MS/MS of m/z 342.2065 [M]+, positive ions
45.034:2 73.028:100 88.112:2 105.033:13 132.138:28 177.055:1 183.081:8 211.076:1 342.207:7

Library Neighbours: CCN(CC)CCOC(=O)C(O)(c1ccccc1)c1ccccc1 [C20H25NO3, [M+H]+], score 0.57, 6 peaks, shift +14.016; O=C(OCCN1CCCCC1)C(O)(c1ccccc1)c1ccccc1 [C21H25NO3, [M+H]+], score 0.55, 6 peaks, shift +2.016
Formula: C21H28NO3+
Class: Benzene and substituted derivatives / Diphenylmethanes
Name: Methylbenactyzium
Smiles: CC[N+](C)(CC)CCOC(=O)C(O)(c1ccccc1)c1ccccc1
Instrument: Orbitrap ID-X
Collision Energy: NCE 30%
